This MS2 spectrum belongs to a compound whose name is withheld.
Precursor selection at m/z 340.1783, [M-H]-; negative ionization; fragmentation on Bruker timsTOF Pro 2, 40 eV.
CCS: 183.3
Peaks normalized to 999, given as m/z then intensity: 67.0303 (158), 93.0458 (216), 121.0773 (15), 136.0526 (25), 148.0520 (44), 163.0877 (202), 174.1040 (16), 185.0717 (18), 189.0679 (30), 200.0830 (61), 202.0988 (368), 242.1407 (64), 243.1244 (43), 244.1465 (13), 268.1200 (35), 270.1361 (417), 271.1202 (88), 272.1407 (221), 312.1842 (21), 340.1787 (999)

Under [M-H]-, neutral M equals 340.1783 + 1.0073 = 341.1856 Da.
Formula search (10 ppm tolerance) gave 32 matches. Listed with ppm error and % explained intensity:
C18H23N5O2 +1.2 ppm, 100%
C10H27N7O4S +3.1 ppm, 73%
C16H22F3N5 +8.3 ppm, 96%
m/z 189.0679 fits C18H23N5O2 (as C10H9N2O2-) and rules out C16H22F3N5.
The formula C18H23N5O2 best accounts for the observed fragments, at +1.2 ppm and RDBE 10.
Candidate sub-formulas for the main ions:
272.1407 C15H18N3O2-, loss of C3H4N2
270.1361 C14H16N5O-, loss of C4H6O
242.1407 C13H16N5-, loss of C5H6O2
202.0988 C11H12N3O-, loss of C7H10N2O
163.0877 C9H11N2O-, loss of C9H11N3O
93.0458 C5H5N2-, loss of C13H17N3O2
67.0303 C3H3N2-, loss of C15H19N3O2
Substructures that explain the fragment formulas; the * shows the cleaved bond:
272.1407 *C1CCN(C(=O)c2ccnc(NC(=O)C(C)C)c2)CC1
270.1361 *Nc1cc(C(=O)N2CCC(n3cccn3)CC2)ccn1
202.0988 *Nc1cc(C(=O)N2CCC(*)CC2)ccn1
163.0877 *c1ccnc(NC(=O)C(C)C)c1
Conclusion: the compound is CC(C)C(=O)Nc1cc(C(=O)N2CCC(n3cccn3)CC2)ccn1, formula C18H23N5O2.
